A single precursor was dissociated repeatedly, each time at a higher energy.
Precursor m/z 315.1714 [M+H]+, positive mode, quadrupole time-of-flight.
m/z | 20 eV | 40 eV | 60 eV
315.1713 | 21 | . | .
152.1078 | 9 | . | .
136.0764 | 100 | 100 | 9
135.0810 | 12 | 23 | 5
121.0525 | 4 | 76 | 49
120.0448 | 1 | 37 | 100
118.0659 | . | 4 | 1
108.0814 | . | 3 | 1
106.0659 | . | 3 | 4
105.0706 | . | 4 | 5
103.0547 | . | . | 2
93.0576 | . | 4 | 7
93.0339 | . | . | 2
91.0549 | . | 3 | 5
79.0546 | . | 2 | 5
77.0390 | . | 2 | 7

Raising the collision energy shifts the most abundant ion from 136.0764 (C8H10NO+) to 120.0448 (C7H6NO+).
- Give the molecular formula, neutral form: C18H22N2O3
- Enter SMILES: N(CC(=O)NCCc1ccc(OC)cc1)c1ccccc1OC
